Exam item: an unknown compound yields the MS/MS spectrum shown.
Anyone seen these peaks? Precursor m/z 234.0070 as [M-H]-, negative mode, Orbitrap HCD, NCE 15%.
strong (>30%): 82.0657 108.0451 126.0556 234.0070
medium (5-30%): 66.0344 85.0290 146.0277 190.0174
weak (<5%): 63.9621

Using [M-H]-, the arithmetic 234.0070 + 1.0073 gives 235.0143 Da for M.
Q: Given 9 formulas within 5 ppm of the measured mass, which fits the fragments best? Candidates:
C7H10Cl2F3N +0.2 ppm, 26%
C9H6N3O3P -1.7 ppm, 13%
C5H11F2NO3S2 -2.4 ppm, 46%
C8H10FNO2S2 +2.5 ppm, 97%
C7H9NO6S -3.3 ppm, 100%
Highest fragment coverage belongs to C7H9NO6S, which deviates by -3.3 ppm and has RDBE 4.
Breaking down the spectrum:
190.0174 C6H8NO4S-, loss of carbon dioxide (CO2)
146.0277 C5H8NO2S-, loss of C2O4
126.0556 C6H8NO2-, loss of CO4S
108.0451 C6H6NO-, loss of CH2O5S
85.0290 C4H5O2-, loss of C3H3NO4S
82.0657 C5H8N-, loss of C2O6S
66.0344 C4H4N-, loss of C3H4O6S
What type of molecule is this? Amino acids, peptides, and analogues
Taken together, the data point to NC1(C(=O)O)CS(=O)(=O)C2C(C(=O)O)C21 (C7H9NO6S).
